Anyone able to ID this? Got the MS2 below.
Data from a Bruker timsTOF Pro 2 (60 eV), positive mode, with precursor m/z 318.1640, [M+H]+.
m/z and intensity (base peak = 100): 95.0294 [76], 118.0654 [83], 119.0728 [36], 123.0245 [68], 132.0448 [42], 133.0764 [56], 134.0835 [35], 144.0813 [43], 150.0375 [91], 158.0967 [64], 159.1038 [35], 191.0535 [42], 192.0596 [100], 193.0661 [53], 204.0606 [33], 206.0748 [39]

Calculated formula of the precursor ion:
C17H24N3OS+
Exercise: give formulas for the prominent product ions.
206.0748 C10H12N3S+; 192.0596 C9H10N3S+; 150.0375 C8H8NS+; 119.0728 C8H9N+; 118.0654 C8H8N+
Formula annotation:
C17H23N3OS
How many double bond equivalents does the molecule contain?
8
SMILES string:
C=CCn1c(C)cc(-c2csc(NCC3CCCO3)n2)c1C
